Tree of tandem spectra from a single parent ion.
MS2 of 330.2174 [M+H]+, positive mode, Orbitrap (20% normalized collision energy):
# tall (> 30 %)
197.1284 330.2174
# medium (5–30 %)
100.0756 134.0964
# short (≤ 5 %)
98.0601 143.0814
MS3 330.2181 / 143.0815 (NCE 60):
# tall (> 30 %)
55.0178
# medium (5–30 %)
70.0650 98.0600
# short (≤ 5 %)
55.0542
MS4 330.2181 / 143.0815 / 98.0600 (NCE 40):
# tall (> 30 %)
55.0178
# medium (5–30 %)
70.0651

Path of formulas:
C19H28N3O2+, minus C13H17N gives C6H11N2O2+, minus CH3NO gives C5H8NO+
{"formula": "C19H27N3O2", "smiles": "O=C(NCC(CC)N1CCc2ccccc2C1)C1CCCC(=O)N1"}
